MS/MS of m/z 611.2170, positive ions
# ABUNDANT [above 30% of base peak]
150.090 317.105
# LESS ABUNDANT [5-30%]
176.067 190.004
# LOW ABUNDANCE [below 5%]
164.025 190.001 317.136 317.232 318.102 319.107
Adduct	[2M+Na]+
Formula	C13H18N4O2S
Fragments	317.105 C13H18N4NaO2S+, 190.004 C6H5N3NaOS+
Smiles	O=C(Nc1nnc(C2CC2)s1)NC1CC2CC(O)C1C2
Instrument	Bruker timsTOF Pro 2
Collision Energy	stepped 20/40/60 eV
Ccs	287.0
